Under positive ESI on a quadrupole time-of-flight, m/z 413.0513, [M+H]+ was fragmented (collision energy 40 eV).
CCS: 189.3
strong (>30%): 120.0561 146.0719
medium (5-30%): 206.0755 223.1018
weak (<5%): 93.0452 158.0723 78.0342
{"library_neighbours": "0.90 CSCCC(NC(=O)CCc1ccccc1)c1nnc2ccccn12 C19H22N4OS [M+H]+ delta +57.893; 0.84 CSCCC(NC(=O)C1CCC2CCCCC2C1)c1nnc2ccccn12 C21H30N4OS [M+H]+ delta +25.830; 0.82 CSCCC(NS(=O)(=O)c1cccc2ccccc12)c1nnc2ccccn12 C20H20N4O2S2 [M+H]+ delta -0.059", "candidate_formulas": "C15H16Cl2F6O2 (+2.1 ppm), C16H17ClN4O3S2 (+2.3 ppm), C10H9F4N8O4P (+4.8 ppm); 289 CHNOPSFCl formulas within 10 ppm", "formula": "C16H17ClN4O3S2", "fragments": "223.1018 C10H15N4S+; 206.0755 C10H12N3S+; 146.0719 C8H8N3+; 120.0561 C6H6N3+", "smiles": "Clc1cccc(S(=O)(=O)NC(CCSC)c2nnc3ccccn23)c1O"}
